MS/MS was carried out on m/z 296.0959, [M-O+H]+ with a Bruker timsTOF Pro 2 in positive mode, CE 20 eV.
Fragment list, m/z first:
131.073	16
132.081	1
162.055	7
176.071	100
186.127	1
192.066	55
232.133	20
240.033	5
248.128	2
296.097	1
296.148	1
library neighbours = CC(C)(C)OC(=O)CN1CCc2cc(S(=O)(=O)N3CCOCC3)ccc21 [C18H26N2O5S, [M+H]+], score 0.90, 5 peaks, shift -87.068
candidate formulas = C13H15FN3O3P (+0.1 ppm), C14H17NO5S (+2.6 ppm), C16H19Cl2NO (-2.7 ppm), C12H14FN5O2S (-5.4 ppm); 52 CHNOPSFCl formulas within 10 ppm
formula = C14H17NO5S
smiles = CC(C(=O)N1CCS(=O)(=O)CC1C(=O)O)c1ccccc1
